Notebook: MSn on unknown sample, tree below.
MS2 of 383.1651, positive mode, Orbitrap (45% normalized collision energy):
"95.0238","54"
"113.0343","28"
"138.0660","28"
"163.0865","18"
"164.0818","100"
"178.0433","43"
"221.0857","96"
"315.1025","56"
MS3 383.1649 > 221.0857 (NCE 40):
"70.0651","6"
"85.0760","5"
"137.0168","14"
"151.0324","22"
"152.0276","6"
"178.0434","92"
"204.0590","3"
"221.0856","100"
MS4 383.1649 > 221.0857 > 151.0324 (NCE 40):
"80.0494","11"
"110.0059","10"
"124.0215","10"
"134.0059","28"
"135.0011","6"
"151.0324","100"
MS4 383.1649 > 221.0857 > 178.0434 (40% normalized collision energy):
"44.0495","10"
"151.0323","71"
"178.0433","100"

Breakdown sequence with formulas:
C19H23N6OS+ -(C9H10N2O)-> C10H13N4S+ -(C2H5N)-> C8H8N3S+
adduct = [M+H]+
formula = C19H22N6OS
name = 1-(1-cyclopentyl-1H-pyrazole-5-carbonyl)-4-{thieno[3,2-d]pyrimidin-4-yl}piperazine
smiles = O=C(c1ccnn1C1CCCC1)N1CCN(c2ncnc3ccsc23)CC1
